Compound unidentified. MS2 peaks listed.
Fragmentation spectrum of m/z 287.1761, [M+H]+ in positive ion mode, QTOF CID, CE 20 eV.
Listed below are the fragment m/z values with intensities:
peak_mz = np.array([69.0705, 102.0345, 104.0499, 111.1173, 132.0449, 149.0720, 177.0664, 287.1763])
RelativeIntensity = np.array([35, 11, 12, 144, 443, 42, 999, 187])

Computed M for [M+H]+: 287.1761 - 1.0073 = 286.1688
16 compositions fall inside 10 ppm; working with C17H22N2O2 (+2.4 ppm; RDBE 8).
Product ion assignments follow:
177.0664 C9H9N2O2+, loss of C8H14
149.0720 C8H9N2O+, loss of C9H14O
132.0449 C8H6NO+, loss of C9H17NO
111.1173 C8H15+, loss of C9H8N2O2
69.0705 C5H9+, loss of C12H14N2O2
Which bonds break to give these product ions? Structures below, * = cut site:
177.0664 *NC(=O)COc1cccc(C#N)c1
132.0449 *COc1cccc(C#N)c1
111.1173 *C1CCCCCCC1
Top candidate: 2-(3-cyanophenoxy)-N-cyclooctylacetamide, C17H22N2O2, SMILES N#Cc1cccc(OCC(=O)NC2CCCCCCC2)c1
